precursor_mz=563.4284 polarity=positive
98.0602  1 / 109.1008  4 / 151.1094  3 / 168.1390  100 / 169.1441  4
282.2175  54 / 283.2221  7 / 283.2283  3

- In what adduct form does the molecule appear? [2M+H]+
- Based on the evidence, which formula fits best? C15H27N3O2
- Which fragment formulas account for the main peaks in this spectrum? 282.2175 C15H28N3O2+, 168.1390 C10H18NO+, 109.1008 C8H13+
- Contained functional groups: lactam; urea; piperidine
- Can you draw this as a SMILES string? C(C)C1(CC)CCN(C(=O)NCC2CNC(=O)C2)CC1
- Which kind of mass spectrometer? Bruker timsTOF Pro 2
- Which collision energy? 40 eV
- Collision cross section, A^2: 247.4
